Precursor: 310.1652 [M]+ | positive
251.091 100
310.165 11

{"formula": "C16H24NO5+", "class": "Cinnamic acids and derivatives / Hydroxycinnamic acids and derivatives", "np_class": "Shikimates and Phenylpropanoids / Phenylpropanoids (C6-C3) / Cinnamic acids and derivatives", "groups": "ester, phenol, methoxy, quaternary ammonium, benzene ring", "name": "sinapine iodide", "smiles": "COc1cc(C=CC(=O)OCC[N+](C)(C)C)cc(OC)c1O", "main_family": "Brassicaceae", "instrument": "Orbitrap ID-X", "collision_energy": "NCE 20"}
